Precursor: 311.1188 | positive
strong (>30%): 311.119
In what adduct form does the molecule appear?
[M+H]+
Elemental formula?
C18H15FN2O2
Unsaturation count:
12
Write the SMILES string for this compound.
O=C(Cc1ccc(F)cc1)NCc1ccc(-c2ccoc2)nc1
Instrument:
Orbitrap ID-X
Energy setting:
20% (normalized)
